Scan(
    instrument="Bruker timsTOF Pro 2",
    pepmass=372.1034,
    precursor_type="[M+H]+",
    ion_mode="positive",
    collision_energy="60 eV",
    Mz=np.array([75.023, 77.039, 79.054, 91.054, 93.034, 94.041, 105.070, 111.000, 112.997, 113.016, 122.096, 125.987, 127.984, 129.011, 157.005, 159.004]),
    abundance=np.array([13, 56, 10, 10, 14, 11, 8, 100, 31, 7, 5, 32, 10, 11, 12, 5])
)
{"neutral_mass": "371.0958", "precursor_ion": "C17H23ClNO4S+", "fragments": "129.011 C6H6ClO+; 111.000 C6H4Cl+; 93.034 C6H5O+; 77.039 C6H5+; 75.023 C6H3+", "formula": "C17H22ClNO4S", "rdbe": "7", "groups": "methoxy; sulfonamide; benzene ring; aryl chloride", "smiles": "COc1cc(Cl)ccc1S(=O)(=O)N1CC2(CCOCC2)C1C1CC1"}
